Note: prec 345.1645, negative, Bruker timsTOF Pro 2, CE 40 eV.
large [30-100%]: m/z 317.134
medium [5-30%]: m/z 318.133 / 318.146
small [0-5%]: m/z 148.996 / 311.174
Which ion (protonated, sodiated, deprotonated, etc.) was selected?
[M-H]-
What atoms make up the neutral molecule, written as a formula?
C19H26N2O2S
What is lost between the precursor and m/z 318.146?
C2H3
Structural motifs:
amide, lactam, thioether, benzene ring
Structural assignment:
CCCC1CCCN(C(=O)c2ccc3c(c2)NC(=O)CCS3)CC1
